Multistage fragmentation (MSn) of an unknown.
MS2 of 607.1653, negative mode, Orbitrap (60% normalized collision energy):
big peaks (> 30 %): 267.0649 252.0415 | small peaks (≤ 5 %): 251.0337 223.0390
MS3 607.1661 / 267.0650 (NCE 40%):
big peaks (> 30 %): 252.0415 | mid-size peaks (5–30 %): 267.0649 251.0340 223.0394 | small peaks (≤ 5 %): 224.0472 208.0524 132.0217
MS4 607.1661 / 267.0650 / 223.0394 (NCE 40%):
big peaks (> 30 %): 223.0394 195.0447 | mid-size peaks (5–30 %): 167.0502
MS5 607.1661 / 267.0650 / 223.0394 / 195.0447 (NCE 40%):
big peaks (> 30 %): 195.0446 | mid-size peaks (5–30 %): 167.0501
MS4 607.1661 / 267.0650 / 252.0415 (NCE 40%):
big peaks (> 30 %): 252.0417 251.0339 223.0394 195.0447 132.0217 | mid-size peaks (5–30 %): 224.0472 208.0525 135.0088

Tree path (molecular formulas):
C28H31O15-, minus C12H20O11 gives C16H11O4-, minus C2H4O gives C14H7O3-, minus CO gives C13H7O2-
C28H31O15-, minus C12H20O11 gives C16H11O4-, minus CH3 gives C15H8O4-
Give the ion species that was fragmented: [M+HCOO]-
Predicted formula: C27H30O13
Chemical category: Isoflavonoids / Isoflavonoid O-glycosides
Which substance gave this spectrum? 4'-Methoxy-7-[6-O-D-apio-beta-D-furanosyl-beta-D-glucopyranosyloxy]isoflavone
Q: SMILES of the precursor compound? COc1ccc(-c2coc3cc(OC4OC(COC5OCC(O)(CO)C5O)C(O)C(O)C4O)ccc3c2=O)cc1
Taxa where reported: Glycosmis pentaphylla
